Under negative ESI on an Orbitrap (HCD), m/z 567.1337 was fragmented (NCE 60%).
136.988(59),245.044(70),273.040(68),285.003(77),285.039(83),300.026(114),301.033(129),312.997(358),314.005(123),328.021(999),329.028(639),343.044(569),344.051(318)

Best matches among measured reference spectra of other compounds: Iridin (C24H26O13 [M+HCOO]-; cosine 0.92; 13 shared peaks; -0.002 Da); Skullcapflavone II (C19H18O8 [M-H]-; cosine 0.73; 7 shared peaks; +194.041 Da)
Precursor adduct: [M+HCOO]-
From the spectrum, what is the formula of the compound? C24H26O13
Fragment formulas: 344.051 C17H12O8-, 343.044 C17H11O8-, 301.033 C15H9O7-, 300.026 C15H8O7-, 245.044 C13H9O5-
What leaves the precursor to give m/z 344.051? C8H15O7
To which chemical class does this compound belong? Phenylpropanoids and polyketides > Isoflavonoids > Isoflavonoid O-glycosides
Suggested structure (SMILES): COc1cc(OC)c(-c2coc3cc(OC4OC(CO)C(O)C(O)C4O)c(OC)c(O)c3c2=O)cc1O
